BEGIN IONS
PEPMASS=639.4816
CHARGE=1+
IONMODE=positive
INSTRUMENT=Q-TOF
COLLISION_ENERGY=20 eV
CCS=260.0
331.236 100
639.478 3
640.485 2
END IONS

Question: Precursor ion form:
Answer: [2M+Na]+
Question: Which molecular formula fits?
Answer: C18H32N2O2
Question: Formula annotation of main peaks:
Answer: 331.236 C18H32N2NaO2+
